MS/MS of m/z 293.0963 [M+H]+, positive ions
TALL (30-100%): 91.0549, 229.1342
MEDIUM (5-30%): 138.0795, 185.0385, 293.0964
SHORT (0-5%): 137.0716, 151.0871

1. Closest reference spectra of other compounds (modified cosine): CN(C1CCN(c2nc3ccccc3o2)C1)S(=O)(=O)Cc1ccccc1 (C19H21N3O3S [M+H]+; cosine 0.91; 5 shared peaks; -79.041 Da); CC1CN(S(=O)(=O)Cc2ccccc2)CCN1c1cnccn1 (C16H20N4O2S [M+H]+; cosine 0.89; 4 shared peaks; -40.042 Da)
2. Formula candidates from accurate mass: C6H18ClFN6O2S (+2.0 ppm), C14H16N2O3S (+2.9 ppm), C10H16N2O8 (-5.6 ppm), C8H17N6O2PS (+6.5 ppm), C9H20ClF2N2O2P (-9.8 ppm); 47 CHNOPSFCl formulas within 10 ppm
3. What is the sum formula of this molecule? C14H16N2O3S
4. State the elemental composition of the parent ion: C14H17N2O3S+
5. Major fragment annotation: 185.0385 C7H9N2O2S+; 138.0795 C7H10N2O+; 137.0716 C7H9N2O+; 91.0549 C7H7+
6. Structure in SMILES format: c1(NS(=O)(=O)Cc2ccccc2)nc(C)ccc1OC
7. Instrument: Bruker timsTOF Pro 2
8. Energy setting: 20 eV
9. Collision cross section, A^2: 156.4
